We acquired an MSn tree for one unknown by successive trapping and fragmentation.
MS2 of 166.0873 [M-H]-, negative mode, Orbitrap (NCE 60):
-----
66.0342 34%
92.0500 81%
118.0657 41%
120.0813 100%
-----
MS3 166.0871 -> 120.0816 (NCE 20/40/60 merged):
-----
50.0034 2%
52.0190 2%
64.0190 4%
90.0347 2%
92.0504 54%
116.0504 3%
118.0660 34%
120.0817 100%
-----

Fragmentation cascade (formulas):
C9H12NO2- -(CH2O2)-> C8H10N-
Q: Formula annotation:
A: C9H13NO2
Q: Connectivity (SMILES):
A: N#CC1CCCC(CC(=O)O)C1
Q: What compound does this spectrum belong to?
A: 2-(3-CYANOCYCLOHEXYL)ACETIC ACID
